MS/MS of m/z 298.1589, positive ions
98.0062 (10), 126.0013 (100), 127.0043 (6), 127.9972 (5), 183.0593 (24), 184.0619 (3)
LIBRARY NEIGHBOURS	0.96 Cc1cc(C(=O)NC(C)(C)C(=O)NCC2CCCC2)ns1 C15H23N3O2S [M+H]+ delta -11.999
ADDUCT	[M+H]+
FORMULA	C14H23N3O2S
FRAGMENTS	183.0593 C8H11N2OS+; 126.0013 C5H4NOS+; 98.0062 C4H4NS+
GROUPS	amide
SMILES	Cc1cc(C(=O)NC(C)(C)C(=O)NCC(C)(C)C)ns1
INSTRUMENT	Bruker timsTOF Pro 2
COLLISION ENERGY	40 eV
CCS	174.1
